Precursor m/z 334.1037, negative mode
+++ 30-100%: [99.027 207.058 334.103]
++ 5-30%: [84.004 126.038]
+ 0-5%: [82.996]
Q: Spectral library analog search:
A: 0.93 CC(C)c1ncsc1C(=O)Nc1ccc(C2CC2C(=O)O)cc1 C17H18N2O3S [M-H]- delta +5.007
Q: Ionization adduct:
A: [M-H]-
Q: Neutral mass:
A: 335.1104
Q: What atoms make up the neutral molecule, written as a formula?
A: C16H18FN3O2S
Q: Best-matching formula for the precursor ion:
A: C16H17FN3O2S-
Q: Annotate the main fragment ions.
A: 207.058 C10H8FN2O2-, 126.038 C6H8NS-
Q: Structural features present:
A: amide, benzene ring, thiazole, aryl fluoride
Q: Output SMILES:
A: CC(C)c1ncsc1C(=O)NCCNC(=O)c1ccc(F)cc1
Q: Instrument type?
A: Bruker timsTOF Pro 2
Q: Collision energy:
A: 20/40/60 eV combined
Q: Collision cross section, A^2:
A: 178.4
